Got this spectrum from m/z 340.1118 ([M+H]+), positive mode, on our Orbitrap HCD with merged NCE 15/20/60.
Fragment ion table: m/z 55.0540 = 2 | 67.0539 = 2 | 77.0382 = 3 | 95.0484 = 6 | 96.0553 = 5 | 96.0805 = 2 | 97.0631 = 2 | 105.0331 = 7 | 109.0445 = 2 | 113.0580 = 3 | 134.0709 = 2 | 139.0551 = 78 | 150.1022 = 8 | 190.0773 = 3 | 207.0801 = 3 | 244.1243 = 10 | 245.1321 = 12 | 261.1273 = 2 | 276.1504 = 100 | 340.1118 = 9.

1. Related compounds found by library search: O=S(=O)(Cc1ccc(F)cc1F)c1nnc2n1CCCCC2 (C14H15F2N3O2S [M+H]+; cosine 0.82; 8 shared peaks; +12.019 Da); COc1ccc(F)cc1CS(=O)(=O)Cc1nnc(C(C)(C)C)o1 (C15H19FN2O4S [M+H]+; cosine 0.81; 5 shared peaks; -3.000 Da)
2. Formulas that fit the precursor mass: C10H19ClFN7OS (+0.3 ppm), C15H18FN3O3S (-2.3 ppm), C15H21ClF3NS (+2.9 ppm), C13H18ClN7S (+3.6 ppm), C11H21ClF3NO5 (-4.5 ppm); 39 CHNOPSFCl formulas within 5 ppm
3. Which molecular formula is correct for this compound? C15H18FN3O3S
4. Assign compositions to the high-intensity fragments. 139.0551 C8H8FO+, 105.0331 C7H5O+, 96.0553 C4H6N3+, 77.0382 C6H5+
5. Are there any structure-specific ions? 109.0445 = fluorobenzyl; 77.0382 = phenyl
6. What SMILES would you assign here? COc1ccc(CS(=O)(=O)c2nnc3n2CCCCC3)cc1F
7. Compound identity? 3-[(3-fluoro-4-methoxyphenyl)methanesulfonyl]-5H,6H,7H,8H,9H-[1,2,4]triazolo[4,3-a]azepine
